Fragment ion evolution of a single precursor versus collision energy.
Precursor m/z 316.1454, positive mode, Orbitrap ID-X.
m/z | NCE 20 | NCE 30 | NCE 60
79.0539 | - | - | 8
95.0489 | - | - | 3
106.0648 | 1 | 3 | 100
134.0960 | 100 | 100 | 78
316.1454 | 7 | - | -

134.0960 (C9H12N+) is most intense at low collision energy but is overtaken by 106.0648 (C7H8N+) at high collision energy.
- Which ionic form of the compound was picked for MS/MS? [M+H]+
- Fragmentation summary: 134.0960 C9H12N+, 106.0648 C7H8N+
- Give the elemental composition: C17H18FN3O2
- Identify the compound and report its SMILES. CCN(CC(=O)Nc1ccc(F)c(C(N)=O)c1)c1ccccc1
- What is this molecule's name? 5-{2-[ethyl(phenyl)amino]acetamido}-2-fluorobenzamide
